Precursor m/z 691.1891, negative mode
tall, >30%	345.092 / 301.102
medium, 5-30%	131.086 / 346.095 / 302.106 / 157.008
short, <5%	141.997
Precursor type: [2M-H]-. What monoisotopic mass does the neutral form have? 346.0987. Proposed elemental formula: C17H18N2O4S. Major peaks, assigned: 345.092 C17H17N2O4S-, 157.008 C5H5N2O2S-, 131.086 C10H11-. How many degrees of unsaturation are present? 10. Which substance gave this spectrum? rac-(3R,4S)-4-(3-methylphenyl)-1-(pyridine-3-sulfonyl)pyrrolidine-3-carboxylic acid. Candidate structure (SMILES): Cc1cccc(C2CN(S(=O)(=O)c3cccnc3)CC2C(=O)O)c1. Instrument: Bruker timsTOF Pro 2. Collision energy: 20/40/60 eV combined. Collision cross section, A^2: 243.8.
